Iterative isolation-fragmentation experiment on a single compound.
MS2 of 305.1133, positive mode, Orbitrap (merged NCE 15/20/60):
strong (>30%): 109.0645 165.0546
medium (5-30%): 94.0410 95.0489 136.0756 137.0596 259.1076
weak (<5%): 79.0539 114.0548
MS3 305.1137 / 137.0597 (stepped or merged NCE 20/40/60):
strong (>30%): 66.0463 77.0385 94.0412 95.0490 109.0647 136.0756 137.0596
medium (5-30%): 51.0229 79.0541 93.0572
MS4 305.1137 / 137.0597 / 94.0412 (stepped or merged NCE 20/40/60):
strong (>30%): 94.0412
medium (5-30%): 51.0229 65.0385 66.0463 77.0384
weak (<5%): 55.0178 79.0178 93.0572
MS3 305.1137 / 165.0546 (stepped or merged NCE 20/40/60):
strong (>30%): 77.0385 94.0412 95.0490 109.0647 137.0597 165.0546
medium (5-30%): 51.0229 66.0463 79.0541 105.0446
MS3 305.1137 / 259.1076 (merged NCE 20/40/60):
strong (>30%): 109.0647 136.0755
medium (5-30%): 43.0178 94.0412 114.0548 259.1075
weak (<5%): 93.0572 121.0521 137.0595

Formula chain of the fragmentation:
C15H17N2O5+, minus C7H8N2O3 gives C8H9O2+, minus C2H3O gives C6H6O+
C15H17N2O5+, minus C6H8N2O2 gives C9H9O3+
C15H17N2O5+, minus CH2O2 gives C14H15N2O3+
Adduct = [M+H]+
Formula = C15H16N2O5
Smiles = COc1ccc(C(NC(=O)Cc2cc(C)on2)C(=O)O)cc1
